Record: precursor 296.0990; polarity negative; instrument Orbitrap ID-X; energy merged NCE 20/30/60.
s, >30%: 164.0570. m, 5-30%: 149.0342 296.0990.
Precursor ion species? [M-H]-. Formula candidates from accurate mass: C12H16FN5OS (+1.1 ppm), C11H23NO4S2 (-1.9 ppm), C11H15N5O5 (-3.5 ppm), C7H11F4N9 (-3.6 ppm), C15H15N5S (+4.9 ppm); 17 CHNOPSFCl formulas within 5 ppm. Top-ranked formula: C11H15N5O5. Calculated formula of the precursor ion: C11H14N5O5-. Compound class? Purine nucleosides. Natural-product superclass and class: Carbohydrates / Nucleosides. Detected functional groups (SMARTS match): alcohol, methoxy, imidazole, pyrimidine. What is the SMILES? C1(CO)OC(n2cnc3c(N)nc(OC)nc32)C(O)C1O. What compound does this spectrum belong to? Spongosine. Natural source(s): Vibrio harveyi.
